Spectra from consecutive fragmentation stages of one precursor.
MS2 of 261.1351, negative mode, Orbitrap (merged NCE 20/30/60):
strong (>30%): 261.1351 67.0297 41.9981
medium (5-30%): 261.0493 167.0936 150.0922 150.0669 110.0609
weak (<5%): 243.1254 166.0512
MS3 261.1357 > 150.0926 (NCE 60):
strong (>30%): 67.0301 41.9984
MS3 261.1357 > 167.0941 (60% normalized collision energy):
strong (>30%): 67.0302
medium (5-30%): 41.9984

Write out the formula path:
C13H17N4O2- -(C4H5N3O)-> C9H12NO-
C13H17N4O2- -(C6H6O)-> C7H11N4O-
ADDUCT: [M-H]-
FORMULA: C13H18N4O2
SMILES: CC(Cn1cccn1)(NC(=O)C1CC=CC1)C(N)=O
